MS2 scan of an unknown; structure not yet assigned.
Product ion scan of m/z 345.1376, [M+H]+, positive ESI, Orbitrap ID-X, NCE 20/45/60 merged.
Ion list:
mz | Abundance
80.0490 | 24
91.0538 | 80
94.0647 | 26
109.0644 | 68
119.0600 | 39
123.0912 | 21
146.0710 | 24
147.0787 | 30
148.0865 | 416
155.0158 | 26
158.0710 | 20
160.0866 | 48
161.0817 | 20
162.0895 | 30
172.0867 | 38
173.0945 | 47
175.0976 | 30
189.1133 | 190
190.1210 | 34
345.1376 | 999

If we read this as [M+H]+, the neutral should be 345.1376 - 1.0073 = 344.1303 Da.
Of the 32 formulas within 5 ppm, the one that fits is C17H20N4O2S (-1.1 ppm, RDBE 10).
MS2 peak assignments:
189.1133 C10H13N4+, loss of C7H8O2S
173.0945 C10H11N3+, loss of C7H10NO2S
160.0866 C9H10N3+, loss of C8H11NO2S
148.0865 C8H10N3+, loss of C9H11NO2S
91.0538 C7H7+, loss of C10H14N4O2S
Likely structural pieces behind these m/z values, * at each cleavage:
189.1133 *NCCCc1cnc2cc(C)nn2c1
173.0945 *CCCc1cnc2cc(C)nn2c1
160.0866 *CCc1cnc2cc(C)nn2c1
148.0865 *Cc1cnc2cc(C)nn2c1
Pretty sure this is Cc1cccc(S(=O)(=O)NCCCc2cnc3cc(C)nn3c2)c1 - formula checks out as C17H20N4O2S.
